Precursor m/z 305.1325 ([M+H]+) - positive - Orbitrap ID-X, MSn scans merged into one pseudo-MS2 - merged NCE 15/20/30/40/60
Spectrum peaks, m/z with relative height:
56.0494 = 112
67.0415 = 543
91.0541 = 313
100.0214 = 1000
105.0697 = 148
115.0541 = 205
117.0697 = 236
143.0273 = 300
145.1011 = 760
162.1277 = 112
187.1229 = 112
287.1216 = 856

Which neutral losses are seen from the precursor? H2O (water) to 287.1216
Molecular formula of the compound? C16H20N2O2S
Proposed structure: CC(O)(CCc1ccccc1)CNC(=O)Nc1cccs1
